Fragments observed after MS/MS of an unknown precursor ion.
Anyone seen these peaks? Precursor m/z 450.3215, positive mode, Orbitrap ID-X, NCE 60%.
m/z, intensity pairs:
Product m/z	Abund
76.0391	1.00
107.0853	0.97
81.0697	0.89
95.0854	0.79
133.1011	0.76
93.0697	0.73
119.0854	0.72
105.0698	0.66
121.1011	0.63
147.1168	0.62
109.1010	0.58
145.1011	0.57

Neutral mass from [M+H]+: 450.3215 - 1.0073 = 449.3142 Da.
The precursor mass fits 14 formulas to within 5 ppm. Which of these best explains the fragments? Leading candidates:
C22H39F4N5 +0.1 ppm, 82%
C26H43NO5 +0.2 ppm, 100%
C27H47NS2 -1.7 ppm, 89%
C27H39N5O -2.8 ppm, 89%
C27H44FNOS +3.2 ppm, 89%
The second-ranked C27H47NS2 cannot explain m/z 76.0391, whereas C26H43NO5 assigns it as C2H6NO2+.
Chosen: C26H43NO5. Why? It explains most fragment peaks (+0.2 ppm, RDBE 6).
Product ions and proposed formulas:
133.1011 C10H13+, loss of C16H31NO5
121.1011 C9H13+, loss of C17H31NO5
119.0854 C9H11+, loss of C17H33NO5
107.0853 C8H11+, loss of C18H33NO5
105.0698 C8H9+, loss of C18H35NO5
95.0854 C7H11+, loss of C19H33NO5
93.0697 C7H9+, loss of C19H35NO5
81.0697 C6H9+, loss of C20H35NO5
76.0391 C2H6NO2+, loss of C24H38O3
What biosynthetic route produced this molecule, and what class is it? Terpenoids / Steroids / Cholane steroids
Organism(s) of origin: Streptomyces nigra, Caenorhabditis elegans
Identity: Glycodeoxycholic acid, C26H43NO5, structure CC(CCC(=O)NCC(=O)O)C1CCC2C3CCC4CC(O)CCC4(C)C3CC(O)C12C.
